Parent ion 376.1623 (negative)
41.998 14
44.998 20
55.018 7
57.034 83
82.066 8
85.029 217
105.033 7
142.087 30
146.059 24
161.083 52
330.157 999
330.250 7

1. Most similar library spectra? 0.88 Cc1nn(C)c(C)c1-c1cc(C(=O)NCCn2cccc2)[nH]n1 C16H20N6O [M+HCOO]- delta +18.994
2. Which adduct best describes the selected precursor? [M+HCOO]-
3. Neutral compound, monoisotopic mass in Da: 331.1644
4. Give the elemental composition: C16H21N5O3
5. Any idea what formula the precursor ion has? C17H22N5O5-
6. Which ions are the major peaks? 330.157 C16H20N5O3-, 85.029 C4H5O2-, 57.034 C3H5O-
7. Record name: N-{1,3-dimethyl-1H-pyrazolo[3,4-b]pyridin-5-yl}-2,6-dioxa-9-azaspiro[4.5]decane-9-carboxamide
8. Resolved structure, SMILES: Cc1nn(C)c2ncc(NC(=O)N3CCOC4(CCOC4)C3)cc12
9. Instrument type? Orbitrap ID-X
10. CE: stepped or merged NCE 15/20/60
